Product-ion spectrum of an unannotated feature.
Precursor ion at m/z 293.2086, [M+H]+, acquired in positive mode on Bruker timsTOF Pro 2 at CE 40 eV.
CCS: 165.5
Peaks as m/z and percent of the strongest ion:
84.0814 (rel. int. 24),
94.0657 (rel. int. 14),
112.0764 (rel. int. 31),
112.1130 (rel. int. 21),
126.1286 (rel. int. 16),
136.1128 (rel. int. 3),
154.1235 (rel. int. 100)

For [M+H]+ the neutral molecule weighs 293.2086 - 1.0073 = 292.2013.
10 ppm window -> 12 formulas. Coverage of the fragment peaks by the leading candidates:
C14H24N6O +0.6 ppm, 100%
C11H25FN6O2 -3.3 ppm, 92%
C12H29N4O2P -5.1 ppm, 92%
C14H29FN2OS +9.8 ppm, 92%
Consensus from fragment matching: C14H24N6O (+0.6 ppm error, RDBE 6).
How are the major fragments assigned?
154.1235 C9H16NO+, loss of C5H9N5
126.1286 C8H16N+, loss of C6H9N5O
112.1130 C7H14N+, loss of C7H11N5O
112.0764 C6H10NO+, loss of C8H15N5
84.0814 C5H10N+, loss of C9H15N5O; tetrahydropyridinium (piperidine type)
Substructures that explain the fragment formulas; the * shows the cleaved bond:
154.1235 *C(=O)C1CCN(C(C)C)CC1
126.1286 *C1CCN(C(C)C)CC1
112.0764 *C(=O)C1CCN(*)CC1
It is 1-(propan-2-yl)-4-[2-(1H-1,2,3,4-tetrazol-5-yl)pyrrolidine-1-carbonyl]piperidine, C14H24N6O; SMILES string CC(C)N1CCC(C(=O)N2CCCC2c2nnn[nH]2)CC1.
